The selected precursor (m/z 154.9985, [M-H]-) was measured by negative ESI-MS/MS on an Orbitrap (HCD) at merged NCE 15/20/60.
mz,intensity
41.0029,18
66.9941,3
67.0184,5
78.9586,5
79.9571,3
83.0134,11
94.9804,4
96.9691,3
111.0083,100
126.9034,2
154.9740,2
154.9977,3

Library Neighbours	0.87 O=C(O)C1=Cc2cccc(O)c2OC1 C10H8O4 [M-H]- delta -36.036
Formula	C6H4O5
Rdbe	5
Class	Furoic acid and derivatives
Smiles	O=C(O)c1ccc(C(=O)O)o1
Name	2,5-Furandicarboxylic acid
